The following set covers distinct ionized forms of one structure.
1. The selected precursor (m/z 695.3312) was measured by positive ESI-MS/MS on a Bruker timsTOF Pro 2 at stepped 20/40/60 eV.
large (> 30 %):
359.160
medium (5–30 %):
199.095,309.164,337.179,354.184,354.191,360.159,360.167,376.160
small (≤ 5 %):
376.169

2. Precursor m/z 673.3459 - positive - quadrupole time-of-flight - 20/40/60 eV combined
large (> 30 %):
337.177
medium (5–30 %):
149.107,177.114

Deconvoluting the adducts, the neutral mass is 336.1710 from 695.3312 as [2M+Na]+; 336.1693 from 673.3459 as [2M+H]+.
FORMULA: C18H20N6O
FRAGMENTS: from the [2M+H]+ precursor, 337.177 C18H21N6O+; 177.114 C9H13N4+
SMILES: Cc1ccc(-c2noc(CN3CCn4c(nnc4C4CC4)C3)n2)cc1
